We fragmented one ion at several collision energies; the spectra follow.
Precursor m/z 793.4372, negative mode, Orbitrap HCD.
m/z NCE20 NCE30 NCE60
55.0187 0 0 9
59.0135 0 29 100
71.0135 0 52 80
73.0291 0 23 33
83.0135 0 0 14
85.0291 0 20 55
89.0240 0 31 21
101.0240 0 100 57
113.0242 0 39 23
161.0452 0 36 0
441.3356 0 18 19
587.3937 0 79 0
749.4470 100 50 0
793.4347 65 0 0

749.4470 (C41H65O12-) rules the low-energy spectrum, and 59.0135 (C2H3O2-) rules the high-energy one.
Which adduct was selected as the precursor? [M-H]-. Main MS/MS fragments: 749.4470 C41H65O12-; 587.3937 C35H55O7-; 441.3356 C29H45O3-; 161.0452 C6H9O5-; 113.0242 C5H5O3-; 101.0240 C4H5O3-; 89.0240 C3H5O3-; 85.0291 C4H5O2-. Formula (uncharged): C42H66O14. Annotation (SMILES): C1(O)C(O)C(CO)OC(OC2C(C)OC(OC3CCC4(C)C(CCC5(C)C4CC=C4C6C(C)C(C)CCC6(C(=O)O)CCC45C(=O)O)C3(C)C)C(O)C2O)C1O. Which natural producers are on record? Adina rubella.
